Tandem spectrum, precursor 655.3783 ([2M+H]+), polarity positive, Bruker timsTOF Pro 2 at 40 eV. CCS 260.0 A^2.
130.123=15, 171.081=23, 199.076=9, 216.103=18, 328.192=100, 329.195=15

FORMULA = C20H25NO3
FRAGMENTS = 328.192 C20H26NO3+, 216.103 C13H14NO2+, 199.076 C13H11O2+, 171.081 C12H11O+, 130.123 C7H16NO+
GROUPS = amide, alcohol, methoxy, benzene ring
SMILES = COc1ccc2cccc(CC(=O)NC3CCC(CO)CC3)c2c1
NAME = 2-(7-methoxynaphthalen-1-yl)-N-[(1s,4s)-4-(hydroxymethyl)cyclohexyl]acetamide
